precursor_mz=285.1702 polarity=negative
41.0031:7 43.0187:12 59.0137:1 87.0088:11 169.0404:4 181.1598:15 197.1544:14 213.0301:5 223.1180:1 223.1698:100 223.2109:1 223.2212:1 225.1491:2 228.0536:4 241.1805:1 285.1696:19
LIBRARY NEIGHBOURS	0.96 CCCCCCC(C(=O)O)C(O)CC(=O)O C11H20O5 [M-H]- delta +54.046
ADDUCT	[M-H]-
CANDIDATE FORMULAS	C9H19FN10 (-1.2 ppm), C15H26O5 (-1.9 ppm), C11H22F4N4 (-2.0 ppm), C16H27FOS (+2.8 ppm), C8H23FN6O4 (+3.5 ppm); 6 CHNOPSFCl formulas within 5 ppm
FORMULA	C15H26O5
RDBE	3
GROUPS	carboxylic acid; alcohol; long alkyl chain
SMILES	C=CCCCCCCCCC(C(=O)O)C(O)CC(=O)O
NAME	2-Dec-9-enyl-3-hydroxypentanedioic acid
INSTRUMENT	Orbitrap ID-X
COLLISION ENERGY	NCE 20/30/60 merged
